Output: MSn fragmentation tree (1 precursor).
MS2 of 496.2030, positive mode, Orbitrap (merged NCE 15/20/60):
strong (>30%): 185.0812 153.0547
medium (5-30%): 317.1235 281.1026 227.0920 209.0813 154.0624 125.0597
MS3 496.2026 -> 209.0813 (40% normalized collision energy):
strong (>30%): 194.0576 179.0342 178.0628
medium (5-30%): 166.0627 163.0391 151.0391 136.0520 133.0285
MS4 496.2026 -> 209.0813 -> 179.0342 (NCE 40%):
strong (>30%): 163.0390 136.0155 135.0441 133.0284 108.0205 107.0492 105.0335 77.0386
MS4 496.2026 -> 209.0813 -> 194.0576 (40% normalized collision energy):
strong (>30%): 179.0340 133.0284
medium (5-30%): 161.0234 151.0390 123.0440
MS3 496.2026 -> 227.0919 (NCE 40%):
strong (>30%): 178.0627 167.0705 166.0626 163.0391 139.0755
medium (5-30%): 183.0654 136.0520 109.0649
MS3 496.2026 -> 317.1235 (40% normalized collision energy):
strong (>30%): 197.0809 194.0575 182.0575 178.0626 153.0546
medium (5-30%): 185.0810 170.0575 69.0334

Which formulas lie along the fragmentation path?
C20H34NO13+ -(C9H21NO9)-> C11H13O4+ -(C2H6)-> C9H7O4+
C20H34NO13+ -(C9H21NO9)-> C11H13O4+ -(CH3)-> C10H10O4+
C20H34NO13+ -(C9H19NO8)-> C11H15O5+
C20H34NO13+ -(C6H13NO5)-> C14H21O8+
Question: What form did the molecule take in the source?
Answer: [M+NH4]+
Question: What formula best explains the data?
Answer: C20H30O13
Question: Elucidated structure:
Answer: C(OC1OCC(O)C(O)C1O)C1OC(Oc2cc(OC)c(OC)c(OC)c2)C(O)C(O)C1O
